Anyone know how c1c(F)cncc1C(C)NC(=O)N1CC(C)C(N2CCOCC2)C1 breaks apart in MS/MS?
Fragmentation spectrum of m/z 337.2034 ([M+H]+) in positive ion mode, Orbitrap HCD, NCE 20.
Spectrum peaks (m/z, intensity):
84.081 ... 4% <C5H10N+>
100.076 ... 4% <C5H10NO+>
124.056 ... 3% <C7H7FN+>
129.102 ... 2% <C6H13N2O+>
155.081 ... 18% <C7H11N2O2+>
171.149 ... 11% <C9H19N2O+>
197.128 ... 91% <C10H17N2O2+>
214.155 ... 23% <C10H20N3O2+>
337.203 ... 100% <C17H26FN4O2+>
